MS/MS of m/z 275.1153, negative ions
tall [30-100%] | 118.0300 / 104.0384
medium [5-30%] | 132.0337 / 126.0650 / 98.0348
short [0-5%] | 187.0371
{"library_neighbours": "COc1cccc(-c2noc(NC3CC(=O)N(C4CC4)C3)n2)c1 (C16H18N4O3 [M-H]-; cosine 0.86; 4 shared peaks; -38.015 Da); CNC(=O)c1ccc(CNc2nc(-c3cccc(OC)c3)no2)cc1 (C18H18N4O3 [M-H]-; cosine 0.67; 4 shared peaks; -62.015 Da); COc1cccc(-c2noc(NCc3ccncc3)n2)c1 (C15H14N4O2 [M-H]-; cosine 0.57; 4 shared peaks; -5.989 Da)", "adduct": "[M-H]-", "formula": "C13H16N4O3", "precursor_ion": "C13H15N4O3-", "fragments": "132.0337 C7H4N2O-, 98.0348 C3H4N3O-", "groups": "amide; methoxy; benzene ring", "smiles": "CCNC(=O)CNc1nc(-c2cccc(OC)c2)no1", "instrument": "Bruker timsTOF Pro 2", "collision_energy": "60 eV", "ccs": "171.7"}
